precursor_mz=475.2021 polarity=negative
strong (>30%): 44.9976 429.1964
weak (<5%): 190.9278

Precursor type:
[M+HCOO]-
Which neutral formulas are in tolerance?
C22H30N4O3S (+0.1 ppm), C22H36ClO4P (-0.2 ppm), C20H24F2N8O (-0.5 ppm), C19H28F6N2O2 (-3.7 ppm); 63 CHNOPSFCl formulas within 5 ppm
Candidate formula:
C22H30N4O3S
Which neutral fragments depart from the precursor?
CH2O2 (formic acid from the adduct) to 429.1964
Unsaturation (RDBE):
10
Structure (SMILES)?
CCN1CCCn2cc(S(=O)(=O)NC3CCN(Cc4ccccc4)CC3)cc2C1=O
Which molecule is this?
N-(1-BENZYLPIPERIDIN-4-YL)-2-ETHYL-1-OXO-1H,2H,3H,4H,5H-PYRROLO[1,2-A][1,4]DIAZEPINE-8-SULFONAMIDE
Instrument:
Orbitrap ID-X
Energy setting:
NCE 20%
